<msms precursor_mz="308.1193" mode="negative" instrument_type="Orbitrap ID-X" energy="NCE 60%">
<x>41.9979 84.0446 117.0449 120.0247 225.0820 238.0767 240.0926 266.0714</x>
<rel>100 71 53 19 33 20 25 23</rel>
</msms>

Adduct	[M-H]-
Candidate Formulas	C8H14F3N9O (-2.5 ppm), C18H16FN3O (-3.8 ppm), C8H20ClN9S (+4.8 ppm); 17 CHNOPSFCl formulas within 5 ppm
Formula	C18H16FN3O
Fragments	225.0820 C14H10FN2-; 84.0446 C4H6NO-; 41.9979 CNO-
Diagnostic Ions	41.9979 = cyanate
Groups	amide, benzene ring, pyridine, imidazole, aryl fluoride
Name	N-[2-(4-fluorophenyl)-7-methylimidazo[1,2-a]pyridin-3-yl]cyclopropanecarboxamide
Smiles	Cc1ccn2c(NC(=O)C3CC3)c(-c3ccc(F)cc3)nc2c1
